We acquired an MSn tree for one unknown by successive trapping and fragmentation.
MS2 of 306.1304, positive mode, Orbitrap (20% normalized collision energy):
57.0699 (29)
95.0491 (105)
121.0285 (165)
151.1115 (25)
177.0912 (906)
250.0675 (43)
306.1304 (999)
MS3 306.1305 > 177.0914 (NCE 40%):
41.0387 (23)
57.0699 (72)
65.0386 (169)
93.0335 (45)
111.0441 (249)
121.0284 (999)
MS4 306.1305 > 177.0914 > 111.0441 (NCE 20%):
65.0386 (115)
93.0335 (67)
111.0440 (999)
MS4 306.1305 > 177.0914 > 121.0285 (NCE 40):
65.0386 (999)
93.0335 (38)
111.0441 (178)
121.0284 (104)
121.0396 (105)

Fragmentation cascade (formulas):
C17H18F2NO2+ -(C6H5F2N)-> C11H13O2+ -(C4H8)-> C7H5O2+
{"adduct": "[M+H]+", "formula": "C17H17F2NO2", "smiles": "CCCCOc1ccc(C(=O)Nc2ccc(F)cc2F)cc1"}
